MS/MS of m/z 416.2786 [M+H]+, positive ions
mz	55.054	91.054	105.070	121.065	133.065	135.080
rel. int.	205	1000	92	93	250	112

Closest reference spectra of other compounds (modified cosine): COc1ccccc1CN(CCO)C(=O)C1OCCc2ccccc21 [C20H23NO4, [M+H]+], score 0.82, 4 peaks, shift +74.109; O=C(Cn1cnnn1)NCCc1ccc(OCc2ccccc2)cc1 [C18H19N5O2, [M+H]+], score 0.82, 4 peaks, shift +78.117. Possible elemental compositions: C15H35F2N7O4 (-1.3 ppm), C23H39F2NOS (-1.7 ppm), C15H39Cl2N9 (+1.9 ppm), C25H37NO4 (-2.3 ppm), C18H37N7O2S (-3.9 ppm); 17 CHNOPSFCl formulas within 5 ppm. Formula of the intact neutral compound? C25H37NO4. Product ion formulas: 135.080 C9H11O+; 133.065 C9H9O+; 121.065 C8H9O+; 91.054 C7H7+; 55.054 C4H7+. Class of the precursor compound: Benzenoids > Benzene and substituted derivatives > Benzyl alcohols. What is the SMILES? OCc1cc(C(O)CNCCCCCCOCCCCc2ccccc2)ccc1O. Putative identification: salmeterol. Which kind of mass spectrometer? Orbitrap ID-X. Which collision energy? NCE 60.
